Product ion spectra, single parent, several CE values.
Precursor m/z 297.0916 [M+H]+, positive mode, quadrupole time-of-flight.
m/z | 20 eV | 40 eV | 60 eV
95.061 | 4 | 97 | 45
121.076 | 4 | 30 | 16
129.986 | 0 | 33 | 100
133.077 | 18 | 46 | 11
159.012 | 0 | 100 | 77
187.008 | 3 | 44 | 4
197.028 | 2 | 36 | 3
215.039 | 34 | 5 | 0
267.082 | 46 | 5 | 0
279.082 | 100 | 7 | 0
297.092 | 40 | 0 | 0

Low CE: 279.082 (C13H13ClFN4+) most intense. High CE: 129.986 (C5H2ClFN+) most intense.
FORMULA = C13H14ClFN4O
SMILES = Cn1cc(C2OCCC2Nc2ncc(Cl)cc2F)cn1
NAME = 5-chloro-3-fluoro-N-[(2R,3S)-2-(1-methyl-1H-pyrazol-4-yl)oxolan-3-yl]pyridin-2-amine
